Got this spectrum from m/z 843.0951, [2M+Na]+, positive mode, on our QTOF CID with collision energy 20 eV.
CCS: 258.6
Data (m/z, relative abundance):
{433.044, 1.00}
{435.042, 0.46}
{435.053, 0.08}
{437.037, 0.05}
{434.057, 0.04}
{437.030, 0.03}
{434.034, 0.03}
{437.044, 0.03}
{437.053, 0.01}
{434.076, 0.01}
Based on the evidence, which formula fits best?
C17H16Cl2N4O4
Elemental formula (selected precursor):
C34H32Cl4N8NaO8+
